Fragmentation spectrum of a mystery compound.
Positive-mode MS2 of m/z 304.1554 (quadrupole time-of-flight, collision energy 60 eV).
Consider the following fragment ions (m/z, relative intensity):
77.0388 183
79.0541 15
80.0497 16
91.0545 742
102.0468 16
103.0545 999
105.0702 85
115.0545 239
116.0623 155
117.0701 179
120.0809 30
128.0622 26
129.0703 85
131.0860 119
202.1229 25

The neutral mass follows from [M+H]+ as 304.1554 - 1.0073 = 303.1481 Da.
formula_candidates=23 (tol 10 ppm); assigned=C17H21NO4; error=+3.5 ppm; rdbe=8
Annotated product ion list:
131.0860 C10H11+, loss of C7H11NO4
129.0703 C10H9+, loss of C7H13NO4
117.0701 C9H9+, loss of C8H13NO4
116.0623 C9H8+, loss of C8H14NO4
115.0545 C9H7+, loss of C8H15NO4
105.0702 C8H9+, loss of C9H13NO4
103.0545 C8H7+, loss of C9H15NO4
91.0545 C7H7+, loss of C10H15NO4
77.0388 C6H5+, loss of C11H17NO4; phenyl
Result: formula C17H21NO4, SMILES O=C(O)C1(O)CCN(C(=O)C2(c3ccccc3)CCC2)CC1
